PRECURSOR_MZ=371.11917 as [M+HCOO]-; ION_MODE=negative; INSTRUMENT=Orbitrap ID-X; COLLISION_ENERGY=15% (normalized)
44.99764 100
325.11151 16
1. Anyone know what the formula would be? C17H18N4OS
2. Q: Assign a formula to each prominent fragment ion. 325.11151 C17H17N4OS-
3. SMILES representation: N#Cc1cccnc1N1CCC(CNC(=O)c2cccs2)CC1
